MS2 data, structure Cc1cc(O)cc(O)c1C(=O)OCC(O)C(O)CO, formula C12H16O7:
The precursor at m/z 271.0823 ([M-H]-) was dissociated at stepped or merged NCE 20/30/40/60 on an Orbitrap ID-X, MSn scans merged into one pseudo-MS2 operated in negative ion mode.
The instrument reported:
m/z;Abundance
41.0031;54
62.0161;5
65.0032;14
65.0395;7
77.0396;3
79.0552;22
80.0267;3
81.0345;32
91.0188;8
105.0344;100
108.0216;7
109.0294;22
123.0088;3
123.0451;73
135.0087;9
136.0165;6
149.0243;59
167.0348;79
